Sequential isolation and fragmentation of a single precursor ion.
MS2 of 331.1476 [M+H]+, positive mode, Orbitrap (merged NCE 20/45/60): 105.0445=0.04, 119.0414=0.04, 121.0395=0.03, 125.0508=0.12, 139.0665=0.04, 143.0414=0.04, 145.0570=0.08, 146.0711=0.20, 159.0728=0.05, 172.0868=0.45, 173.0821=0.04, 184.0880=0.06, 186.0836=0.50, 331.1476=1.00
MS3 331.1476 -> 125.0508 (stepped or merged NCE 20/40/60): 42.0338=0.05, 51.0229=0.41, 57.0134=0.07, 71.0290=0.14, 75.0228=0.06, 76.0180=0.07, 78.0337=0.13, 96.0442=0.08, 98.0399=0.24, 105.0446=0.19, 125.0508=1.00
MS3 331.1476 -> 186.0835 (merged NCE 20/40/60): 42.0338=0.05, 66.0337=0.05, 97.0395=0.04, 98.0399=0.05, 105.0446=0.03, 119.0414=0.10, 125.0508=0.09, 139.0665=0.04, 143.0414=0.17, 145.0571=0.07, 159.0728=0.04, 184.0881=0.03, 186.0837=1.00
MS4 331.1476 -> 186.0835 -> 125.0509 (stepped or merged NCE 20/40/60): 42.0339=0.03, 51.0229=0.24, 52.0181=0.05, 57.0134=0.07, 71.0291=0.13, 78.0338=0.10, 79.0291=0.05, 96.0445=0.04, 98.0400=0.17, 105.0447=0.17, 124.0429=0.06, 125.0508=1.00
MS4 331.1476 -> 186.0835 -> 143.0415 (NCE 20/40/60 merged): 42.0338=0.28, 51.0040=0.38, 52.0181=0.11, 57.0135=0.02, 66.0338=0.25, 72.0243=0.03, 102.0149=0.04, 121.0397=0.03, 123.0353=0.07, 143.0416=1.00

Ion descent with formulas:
C16H17F2N6+ -(C10H11FN4)-> C6H6FN2+
C16H17F2N6+ -(C8H7N3)-> C8H10F2N3+ -(C2H4FN)-> C6H6FN2+
C16H17F2N6+ -(C8H7N3)-> C8H10F2N3+ -(C2H5N)-> C6H5F2N2+
- State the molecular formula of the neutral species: C16H16F2N6
- Can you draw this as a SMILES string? Cc1nc(C(F)F)cc(N2CCN(c3ncccc3C#N)CC2)n1
- What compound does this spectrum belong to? 2-{4-[6-(difluoromethyl)-2-methylpyrimidin-4-yl]piperazin-1-yl}pyridine-3-carbonitrile
